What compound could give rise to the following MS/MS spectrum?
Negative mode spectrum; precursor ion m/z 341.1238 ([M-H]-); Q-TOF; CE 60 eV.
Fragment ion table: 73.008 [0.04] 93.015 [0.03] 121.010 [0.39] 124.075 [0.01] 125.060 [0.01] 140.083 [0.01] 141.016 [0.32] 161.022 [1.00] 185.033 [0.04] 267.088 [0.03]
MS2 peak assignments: 161.022 C7H4F3O-; 141.016 C7H3F2O-; 121.010 C7H2FO-; 73.008 C6H-. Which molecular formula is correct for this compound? C15H17F3N4O2. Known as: N-[1-methyl-3-(propan-2-yl)-1H-1,2,4-triazol-5-yl]-2-[4-(trifluoromethyl)phenoxy]acetamide. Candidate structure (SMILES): CC(C)c1nc(NC(=O)COc2ccc(C(F)(F)F)cc2)n(C)n1.
